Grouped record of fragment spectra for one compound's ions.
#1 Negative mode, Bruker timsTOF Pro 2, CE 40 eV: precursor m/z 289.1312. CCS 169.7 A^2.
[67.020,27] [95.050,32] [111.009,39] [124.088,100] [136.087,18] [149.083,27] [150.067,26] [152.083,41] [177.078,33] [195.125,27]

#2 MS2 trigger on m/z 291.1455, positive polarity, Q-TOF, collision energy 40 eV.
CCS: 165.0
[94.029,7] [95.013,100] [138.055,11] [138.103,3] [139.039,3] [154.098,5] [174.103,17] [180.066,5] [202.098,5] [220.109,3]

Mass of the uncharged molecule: 290.1385 from 289.1312 as [M-H]-, 290.1382 from 291.1455 as [M+H]+.
1. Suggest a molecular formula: C14H18N4O3
2. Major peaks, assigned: from the [M-H]- precursor, 195.125 C9H15N4O-, 177.078 C8H9N4O-, 152.083 C7H10N3O-, 124.088 C6H10N3-, 67.020 C4H3O-
3. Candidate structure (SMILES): CCCc1n[nH]c(C2CN(C(=O)c3ccco3)CCO2)n1
